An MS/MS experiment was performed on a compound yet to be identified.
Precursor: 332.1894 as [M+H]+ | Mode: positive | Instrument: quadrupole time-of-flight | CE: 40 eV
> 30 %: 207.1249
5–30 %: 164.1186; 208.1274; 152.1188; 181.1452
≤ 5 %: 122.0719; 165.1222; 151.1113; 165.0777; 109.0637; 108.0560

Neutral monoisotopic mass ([M+H]+): 332.1894 - 1.0073 = 331.1821 Da
Of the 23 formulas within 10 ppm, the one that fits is C17H22FN5O (+3.9 ppm, RDBE 9).
With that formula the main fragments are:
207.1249 C10H15N4O+, loss of C7H8FN
181.1452 C9H17N4+, loss of C8H6FNO
164.1186 C9H14N3+, loss of C8H9FN2O
Structure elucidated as O=C(NCCc1nnc2n1CCCCC2)NCc1ccccc1F; its formula is C17H22FN5O.
